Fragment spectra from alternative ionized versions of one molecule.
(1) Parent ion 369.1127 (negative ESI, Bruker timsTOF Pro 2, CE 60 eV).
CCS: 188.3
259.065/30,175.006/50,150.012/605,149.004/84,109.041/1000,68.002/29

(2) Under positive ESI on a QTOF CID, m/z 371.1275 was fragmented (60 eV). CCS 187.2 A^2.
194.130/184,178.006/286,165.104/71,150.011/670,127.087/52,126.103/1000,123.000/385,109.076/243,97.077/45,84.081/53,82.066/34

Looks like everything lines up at 370.1200 from 369.1127 as [M-H]-; 370.1202 from 371.1275 as [M+H]+ neutral.
Give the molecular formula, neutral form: C19H19ClN4O2
Which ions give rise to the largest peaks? from the [M-H]- precursor, 175.006 C9H4ClN2-, 150.012 C8H5ClN-, 149.004 C8H4ClN-, 109.041 C5H5N2O-
Resolved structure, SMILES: O=C(c1[nH]c2ccccc2c1Cl)N1CCCC(c2noc(C3CC3)n2)C1
